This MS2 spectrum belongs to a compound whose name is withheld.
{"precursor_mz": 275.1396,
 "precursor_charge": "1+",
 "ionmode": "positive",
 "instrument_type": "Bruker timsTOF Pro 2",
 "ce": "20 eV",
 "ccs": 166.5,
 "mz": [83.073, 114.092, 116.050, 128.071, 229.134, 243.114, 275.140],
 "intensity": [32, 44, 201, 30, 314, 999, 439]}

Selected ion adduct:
[M+H]+
Which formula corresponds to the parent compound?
C15H18N2O3
Translate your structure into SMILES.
C(OC)C1(C(=O)O)CCCN1Cc1cccc(C#N)c1
